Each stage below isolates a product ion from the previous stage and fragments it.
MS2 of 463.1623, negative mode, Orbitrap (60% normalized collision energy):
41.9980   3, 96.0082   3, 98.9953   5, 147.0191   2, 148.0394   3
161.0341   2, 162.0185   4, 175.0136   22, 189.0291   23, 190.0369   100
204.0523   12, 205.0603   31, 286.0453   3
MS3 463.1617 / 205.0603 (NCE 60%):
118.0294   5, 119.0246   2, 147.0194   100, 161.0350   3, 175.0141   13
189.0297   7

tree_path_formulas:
C24H23N4O6-, minus C14H14N2O3 gives C10H9N2O3-
Adduct: [M-H]-
Formula: C24H24N4O6
Smiles: c12cc(OC)c(OC)cc1ncn(CC(=O)NC(Cc1c[nH]c3ccccc13)C(=O)OC)c2=O
